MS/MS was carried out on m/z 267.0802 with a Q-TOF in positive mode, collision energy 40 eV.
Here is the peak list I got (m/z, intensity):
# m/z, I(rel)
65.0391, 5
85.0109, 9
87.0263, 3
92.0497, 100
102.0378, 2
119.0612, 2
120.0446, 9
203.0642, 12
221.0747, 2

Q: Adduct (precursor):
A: [M+H]+
Q: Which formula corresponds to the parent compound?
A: C12H14N2O3S
Q: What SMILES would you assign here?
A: Cc1cccc(C(=O)NC2(C(=O)O)CCSC2)n1
